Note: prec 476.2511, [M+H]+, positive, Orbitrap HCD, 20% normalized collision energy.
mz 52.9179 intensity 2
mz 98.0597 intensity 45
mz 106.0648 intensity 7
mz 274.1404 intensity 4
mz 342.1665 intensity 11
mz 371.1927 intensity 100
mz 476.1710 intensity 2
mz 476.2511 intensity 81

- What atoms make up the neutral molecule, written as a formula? C29H31F2N3O
- Assign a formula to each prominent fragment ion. 371.1927 C22H25F2N2O+; 342.1665 C21H22F2NO+; 98.0597 C5H8NO+
- Identity: Fluspirilene
- Translate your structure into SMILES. O=C1NCN(c2ccccc2)C12CCN(CCCC(c1ccc(F)cc1)c1ccc(F)cc1)CC2
